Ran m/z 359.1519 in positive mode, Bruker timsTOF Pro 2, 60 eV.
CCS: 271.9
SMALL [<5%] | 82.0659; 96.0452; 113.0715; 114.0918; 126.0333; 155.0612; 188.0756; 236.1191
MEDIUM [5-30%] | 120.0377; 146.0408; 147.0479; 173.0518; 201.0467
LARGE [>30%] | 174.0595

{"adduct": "[M+H]+", "neutral_mass": "358.1441", "formula": "C18H19FN4O3", "fragments": "201.0467 C11H6FN2O+; 174.0595 C10H7FN2+; 173.0518 C10H6FN2+", "smiles": "COCC1(C(N)=O)CCCN1C(=O)c1ccc(-c2cncnc2)cc1F", "name": "1-[2-fluoro-4-(pyrimidin-5-yl)benzoyl]-2-(methoxymethyl)pyrrolidine-2-carboxamide"}
